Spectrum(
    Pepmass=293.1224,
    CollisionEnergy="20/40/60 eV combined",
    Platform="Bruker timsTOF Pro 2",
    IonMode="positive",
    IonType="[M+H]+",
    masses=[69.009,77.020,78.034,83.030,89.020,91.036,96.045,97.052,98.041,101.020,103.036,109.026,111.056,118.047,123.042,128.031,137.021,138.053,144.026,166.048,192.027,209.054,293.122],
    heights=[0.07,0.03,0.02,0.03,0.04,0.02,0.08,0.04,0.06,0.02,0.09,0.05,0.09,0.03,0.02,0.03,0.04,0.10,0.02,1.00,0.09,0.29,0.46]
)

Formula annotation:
C11H15F3N4O2
Can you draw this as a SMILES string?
CC(C)c1noc(N2CC(C(N)=O)C(C(F)(F)F)C2)n1
